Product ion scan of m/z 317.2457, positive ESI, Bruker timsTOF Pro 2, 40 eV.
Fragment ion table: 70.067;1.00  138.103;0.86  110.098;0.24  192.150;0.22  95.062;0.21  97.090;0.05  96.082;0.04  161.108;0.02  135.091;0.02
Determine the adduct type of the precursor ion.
[M+H]+
Anyone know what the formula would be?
C17H28N6
Report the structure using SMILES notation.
CN(CCn1cccn1)CC1CCCN(C)C1c1ccnn1C
